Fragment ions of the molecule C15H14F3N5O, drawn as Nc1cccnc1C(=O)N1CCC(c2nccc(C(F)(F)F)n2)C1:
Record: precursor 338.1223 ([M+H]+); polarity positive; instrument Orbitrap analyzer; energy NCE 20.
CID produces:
* 338.1219:100 (C15H15F3N5O+)
* 139.0499:29
* 218.0899:16 (C9H11F3N3+)
* 111.0550:4
* 150.0659:4 (C7H8N3O+)
* 201.0631:3 (C9H8F3N2+)
